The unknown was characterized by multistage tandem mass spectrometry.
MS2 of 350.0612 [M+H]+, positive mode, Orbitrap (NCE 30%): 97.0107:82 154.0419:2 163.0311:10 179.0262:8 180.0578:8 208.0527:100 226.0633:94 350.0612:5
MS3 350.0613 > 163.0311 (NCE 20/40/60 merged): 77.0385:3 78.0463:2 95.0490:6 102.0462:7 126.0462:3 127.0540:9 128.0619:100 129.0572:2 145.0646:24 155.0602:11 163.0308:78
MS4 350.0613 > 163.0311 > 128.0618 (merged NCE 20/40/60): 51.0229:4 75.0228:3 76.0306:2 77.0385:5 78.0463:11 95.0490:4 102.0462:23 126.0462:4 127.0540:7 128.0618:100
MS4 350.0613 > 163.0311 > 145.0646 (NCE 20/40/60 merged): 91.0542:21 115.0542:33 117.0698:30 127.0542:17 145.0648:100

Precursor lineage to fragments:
C17H17ClNO3S+ -(C7H9NO3S)-> C10H8Cl+ -(Cl)-> C10H8+
What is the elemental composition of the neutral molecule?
C17H16ClNO3S
Connectivity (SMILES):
O=C(O)C1CN(C(=O)Cc2ccsc2)CC1c1ccc(Cl)cc1
